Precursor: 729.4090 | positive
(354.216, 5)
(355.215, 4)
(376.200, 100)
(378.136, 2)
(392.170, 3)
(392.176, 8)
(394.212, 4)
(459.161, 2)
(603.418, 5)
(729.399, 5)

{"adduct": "[2M+Na]+", "formula": "C21H27N3O2", "precursor_ion": "C42H54N6NaO4+", "instrument": "Bruker timsTOF Pro 2", "collision_energy": "20 eV", "ccs": "270.9"}
